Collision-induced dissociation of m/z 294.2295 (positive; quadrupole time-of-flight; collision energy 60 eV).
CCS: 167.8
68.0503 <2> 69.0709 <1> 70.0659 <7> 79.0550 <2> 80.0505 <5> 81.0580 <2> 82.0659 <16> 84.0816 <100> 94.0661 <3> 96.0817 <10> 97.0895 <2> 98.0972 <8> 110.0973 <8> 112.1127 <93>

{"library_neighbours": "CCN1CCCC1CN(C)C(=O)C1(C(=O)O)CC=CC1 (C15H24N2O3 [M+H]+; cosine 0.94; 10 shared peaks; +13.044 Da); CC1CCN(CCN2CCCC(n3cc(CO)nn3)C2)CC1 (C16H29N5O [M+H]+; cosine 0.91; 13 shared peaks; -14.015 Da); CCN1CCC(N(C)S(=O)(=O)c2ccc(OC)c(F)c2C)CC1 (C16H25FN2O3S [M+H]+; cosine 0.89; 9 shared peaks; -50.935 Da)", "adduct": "[M+H]+", "formula": "C15H27N5O", "fragments": "112.1127 C7H14N+; 98.0972 C6H12N+; 96.0817 C6H10N+; 84.0816 C5H10N+; 82.0659 C5H8N+", "smiles": "CN1CCCC1CCN1CCCC(n2cc(CO)nn2)C1"}
